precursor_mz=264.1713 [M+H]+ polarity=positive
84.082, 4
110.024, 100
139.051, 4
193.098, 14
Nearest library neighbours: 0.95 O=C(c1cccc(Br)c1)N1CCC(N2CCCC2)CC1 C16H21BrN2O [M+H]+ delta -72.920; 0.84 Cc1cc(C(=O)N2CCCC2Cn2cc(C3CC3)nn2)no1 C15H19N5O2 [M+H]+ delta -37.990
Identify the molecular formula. C14H21N3O2
Key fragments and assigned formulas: 193.098 C10H13N2O2+, 110.024 C5H4NO2+, 84.082 C5H10N+
Enter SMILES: Cc1ocnc1C(=O)N1CCCC(N2CCCC2)C1
Which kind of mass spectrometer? Bruker timsTOF Pro 2
Energy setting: 40 eV
CCS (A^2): 157.6
